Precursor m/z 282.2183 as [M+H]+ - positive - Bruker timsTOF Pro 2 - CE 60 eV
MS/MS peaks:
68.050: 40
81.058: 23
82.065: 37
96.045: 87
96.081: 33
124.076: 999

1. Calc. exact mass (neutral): 281.2103
2. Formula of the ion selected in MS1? C15H28N3O2+
3. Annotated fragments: 124.076 C7H10NO+; 96.081 C6H10N+; 96.045 C5H6NO+; 82.065 C5H8N+; 68.050 C4H6N+
4. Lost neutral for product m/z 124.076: C8H18N2O
5. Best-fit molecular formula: C15H27N3O2
6. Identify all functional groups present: alcohol, tertiary amine, piperidine
7. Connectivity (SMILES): CCc1nc(C)c(CN2CCC(N(C)CCO)CC2)o1
